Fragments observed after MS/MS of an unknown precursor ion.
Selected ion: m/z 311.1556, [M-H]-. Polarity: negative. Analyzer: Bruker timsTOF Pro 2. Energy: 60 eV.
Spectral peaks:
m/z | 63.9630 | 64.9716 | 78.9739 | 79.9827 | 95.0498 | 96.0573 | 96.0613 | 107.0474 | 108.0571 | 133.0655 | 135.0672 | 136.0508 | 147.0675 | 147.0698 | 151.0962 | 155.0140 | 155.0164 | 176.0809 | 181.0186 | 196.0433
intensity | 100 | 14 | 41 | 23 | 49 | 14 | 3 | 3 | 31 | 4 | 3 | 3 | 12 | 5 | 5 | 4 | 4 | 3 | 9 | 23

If [M-H]- is correct, the neutral compound is 311.1556 + 1.0073 = 312.1629 Da.
Even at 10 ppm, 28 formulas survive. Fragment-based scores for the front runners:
C11H25FN4O3S -0.8 ppm, 73%
C12H29N2O3PS -2.5 ppm, 72%
C14H24N4O2S +2.8 ppm, 97%
C13H29ClN2O2S -3.0 ppm, 68%
Most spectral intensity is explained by C14H24N4O2S; it sits at +2.8 ppm with RDBE 5.
Product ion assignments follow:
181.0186 C6H5N4OS-, loss of C8H18O
155.0164 C7H7O2S-, loss of C7H16N4
135.0672 C6H7N4-, loss of C8H16O2S
108.0571 C5H6N3-, loss of C9H17NO2S
96.0573 C4H6N3-, loss of C10H17NO2S
79.9827 H2NO2S-, loss of C14H21N3
78.9739 HNO2S-, loss of C14H22N3
64.9716 HO2S-, loss of C14H22N4
63.9630 O2S-, loss of C14H23N4
Output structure Cc1nnc2n1CC(NS(=O)(=O)CC1CCCCC1)CC2, formula C14H24N4O2S.
